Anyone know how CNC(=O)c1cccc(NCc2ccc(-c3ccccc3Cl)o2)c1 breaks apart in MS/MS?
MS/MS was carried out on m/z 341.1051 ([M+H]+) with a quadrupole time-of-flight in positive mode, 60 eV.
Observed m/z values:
- w (up to 5%): 77.0398 [C6H5+] 104.0501 [C7H6N+] 126.0477 [C10H6+] 132.0450 [C8H6NO+] 163.0317 [C10H8Cl+] 163.0877
- m (5 to 30%): 106.0658 [C7H8N+] 111.0003 [C6H4Cl+] 138.9953 191.0265 [C11H8ClO+]
- s (over 30%): 127.0549 [C10H7+] 128.0628 [C10H8+]
